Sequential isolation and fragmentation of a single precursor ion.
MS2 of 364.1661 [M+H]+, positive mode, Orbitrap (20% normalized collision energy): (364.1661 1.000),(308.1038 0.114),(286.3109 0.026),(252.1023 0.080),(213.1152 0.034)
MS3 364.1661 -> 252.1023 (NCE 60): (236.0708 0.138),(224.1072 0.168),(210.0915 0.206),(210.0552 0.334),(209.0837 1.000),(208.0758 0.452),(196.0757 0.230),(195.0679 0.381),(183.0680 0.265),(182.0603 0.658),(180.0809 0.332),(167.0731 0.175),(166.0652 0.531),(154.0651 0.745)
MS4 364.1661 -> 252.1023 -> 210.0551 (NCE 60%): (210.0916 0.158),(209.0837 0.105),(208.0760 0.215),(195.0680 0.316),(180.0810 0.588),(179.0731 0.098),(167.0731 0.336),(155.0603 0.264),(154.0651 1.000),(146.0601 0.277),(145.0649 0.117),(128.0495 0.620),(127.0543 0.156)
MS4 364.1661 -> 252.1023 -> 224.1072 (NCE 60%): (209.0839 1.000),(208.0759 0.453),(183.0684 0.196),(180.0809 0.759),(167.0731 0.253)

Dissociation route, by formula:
C21H22N3O3+ -(C5H8N2O)-> C16H14NO2+ -(C3H6)-> C13H8NO2+
C21H22N3O3+ -(C5H8N2O)-> C16H14NO2+ -(CO)-> C15H14NO+
Molecular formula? C21H21N3O3. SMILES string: N12CCC=C1C(=O)N1C=CC(C)(C)C3(CC1C2=O)Nc1ccccc1C3=O. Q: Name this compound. Austamide. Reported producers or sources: Aspergillus ustus.
